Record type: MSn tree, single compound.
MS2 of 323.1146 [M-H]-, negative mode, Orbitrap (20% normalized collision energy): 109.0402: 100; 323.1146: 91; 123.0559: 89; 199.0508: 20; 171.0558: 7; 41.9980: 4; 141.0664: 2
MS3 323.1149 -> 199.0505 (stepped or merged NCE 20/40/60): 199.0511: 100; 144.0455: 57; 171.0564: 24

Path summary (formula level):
C17H15N4O3- -(C6H8N2O)-> C11H7N2O2-
Q: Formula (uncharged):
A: C17H16N4O3
Q: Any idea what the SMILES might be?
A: Cc1cc(=O)n(CC(=O)NCc2ccc(-c3ccoc3)nc2)cn1
